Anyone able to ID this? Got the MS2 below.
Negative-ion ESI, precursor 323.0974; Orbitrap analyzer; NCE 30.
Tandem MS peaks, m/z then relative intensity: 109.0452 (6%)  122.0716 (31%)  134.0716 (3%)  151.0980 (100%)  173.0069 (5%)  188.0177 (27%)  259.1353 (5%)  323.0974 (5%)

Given [M-H]-, one obtains M = 323.0974 + 1.0073 = 324.1047 Da.
Mass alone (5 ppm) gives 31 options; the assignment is C14H17FN4O2S, error -2.9 ppm, RDBE 8.
Fragments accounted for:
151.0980 C7H11N4-, loss of C7H5FO2S
134.0716 C7H8N3-, loss of C7H8FNO2S
122.0716 C6H8N3-, loss of C8H8FNO2S
109.0452 C7H6F-, loss of C7H10N4O2S
Fragment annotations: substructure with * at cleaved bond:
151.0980 *N1CCCC1c1n[nH]c(C)n1
134.0716 *CCCC(*)c1n[nH]c(C)n1
122.0716 *CCC(*)c1n[nH]c(C)n1
109.0452 *Cc1cccc(F)c1
Which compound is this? 3-{1-[(3-FLUOROPHENYL)METHANESULFONYL]PYRROLIDIN-2-YL}-5-METHYL-4H-1,2,4-TRIAZOLE, C14H17FN4O2S, SMILES Cc1nc(C2CCCN2S(=O)(=O)Cc2cccc(F)c2)n[nH]1.
